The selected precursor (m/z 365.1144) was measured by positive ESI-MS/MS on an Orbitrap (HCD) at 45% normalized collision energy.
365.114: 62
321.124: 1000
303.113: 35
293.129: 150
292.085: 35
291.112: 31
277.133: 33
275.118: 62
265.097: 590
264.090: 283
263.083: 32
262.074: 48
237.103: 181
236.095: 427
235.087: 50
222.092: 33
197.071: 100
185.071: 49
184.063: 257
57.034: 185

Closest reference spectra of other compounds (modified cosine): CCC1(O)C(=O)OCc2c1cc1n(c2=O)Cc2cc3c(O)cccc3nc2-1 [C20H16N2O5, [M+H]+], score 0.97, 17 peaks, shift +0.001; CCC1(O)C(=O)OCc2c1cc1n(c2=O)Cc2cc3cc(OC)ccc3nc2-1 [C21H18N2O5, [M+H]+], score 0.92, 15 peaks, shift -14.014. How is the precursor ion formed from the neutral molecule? [M+H]+. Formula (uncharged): C20H16N2O5. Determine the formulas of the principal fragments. 321.124 C19H17N2O3+; 265.097 C16H13N2O2+; 236.095 C15H12N2O+. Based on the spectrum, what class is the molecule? Alkaloids and derivatives / Camptothecins. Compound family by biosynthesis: Alkaloids > Tryptophan alkaloids. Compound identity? 10-Hydroxycamptothecin. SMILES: CCC1(O)C(=O)OCc2c1cc1n(c2=O)Cc2cc3cc(O)ccc3nc2-1.
